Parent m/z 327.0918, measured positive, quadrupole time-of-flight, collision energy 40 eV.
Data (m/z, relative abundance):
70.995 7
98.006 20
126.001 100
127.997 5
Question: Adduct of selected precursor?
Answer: [M+H]+
Question: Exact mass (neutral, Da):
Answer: 326.0837
Question: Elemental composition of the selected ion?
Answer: C16H15N4O2S+
Question: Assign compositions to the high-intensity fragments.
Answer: 98.006 C4H4NS+
Question: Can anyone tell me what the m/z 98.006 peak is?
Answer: C4H4NS+
Question: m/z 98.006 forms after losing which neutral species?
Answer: C12H11N3O2
Question: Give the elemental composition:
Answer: C16H14N4O2S
Question: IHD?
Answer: 12
Question: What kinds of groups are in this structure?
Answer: amide; benzene ring; thiazole
Question: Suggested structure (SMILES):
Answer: c1(C)ncsc1-c1nc(-c2cccc(NC(=O)C3CC3)c2)no1
